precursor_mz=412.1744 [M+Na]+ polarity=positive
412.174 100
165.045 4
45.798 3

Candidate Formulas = C22H23N5O2 (0.0 ppm), C15H28F4N3O2P (-0.9 ppm), C20H28N3O3P (-4.2 ppm); 39 CHNOPSFCl formulas within 5 ppm
Formula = C22H23N5O2
Precursor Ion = C22H23N5NaO2+
Class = Organoheterocyclic compounds > Pyridines and derivatives > Phenylpyridines
Smiles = CC1(C)CN(C(=O)c2ccc(-c3cccc4nc(NC(=O)C5CC5)nn34)cc2)C1
Name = Solcitinib
Instrument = Orbitrap ID-X
Collision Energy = merged NCE 20/45/60
